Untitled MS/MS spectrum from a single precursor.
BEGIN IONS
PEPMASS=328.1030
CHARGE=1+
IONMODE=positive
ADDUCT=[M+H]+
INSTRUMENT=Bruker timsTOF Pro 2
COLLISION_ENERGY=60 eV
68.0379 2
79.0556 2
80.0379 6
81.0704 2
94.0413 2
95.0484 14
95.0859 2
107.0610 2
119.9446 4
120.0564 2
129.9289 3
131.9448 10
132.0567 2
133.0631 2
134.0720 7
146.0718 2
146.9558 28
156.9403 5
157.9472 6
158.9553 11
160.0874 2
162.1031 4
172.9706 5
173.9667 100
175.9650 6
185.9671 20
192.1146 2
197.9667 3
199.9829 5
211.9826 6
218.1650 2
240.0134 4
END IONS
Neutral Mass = 327.0946
Formula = C14H22BrN3O
Rdbe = 5
Smiles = c1ncnc(N2CC(C(C)(C)C)CCC2CO)c1Br
Name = [1-(5-bromopyrimidin-4-yl)-5-tert-butylpiperidin-2-yl]methanol
